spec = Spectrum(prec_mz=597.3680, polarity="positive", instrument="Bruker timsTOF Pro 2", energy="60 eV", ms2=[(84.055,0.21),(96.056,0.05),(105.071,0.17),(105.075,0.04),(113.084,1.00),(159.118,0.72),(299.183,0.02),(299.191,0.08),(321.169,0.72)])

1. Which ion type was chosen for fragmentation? [2M+H]+
2. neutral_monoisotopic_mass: 298.1794
3. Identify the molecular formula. C17H22N4O
4. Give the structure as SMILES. Cc1cccc(C2(C(=O)NCc3nncn3C)CCCC2)c1
